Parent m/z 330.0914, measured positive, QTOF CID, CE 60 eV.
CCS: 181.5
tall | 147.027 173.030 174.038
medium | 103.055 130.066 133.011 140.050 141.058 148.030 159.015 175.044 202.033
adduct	[M+H]+
neutral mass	329.0834
precursor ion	C16H16N3O3S+
fragments	202.033 C11H8NOS+, 174.038 C10H8NS+, 173.030 C10H7NS+
formula	C16H15N3O3S
groups	amide; imide; pyridine; thiophene
smiles	Cc1nc(-c2cccs2)ccc1C(=O)NC1CCC(=O)NC1=O
name	N-(2,6-dioxopiperidin-3-yl)-2-methyl-6-(thiophen-2-yl)pyridine-3-carboxamide
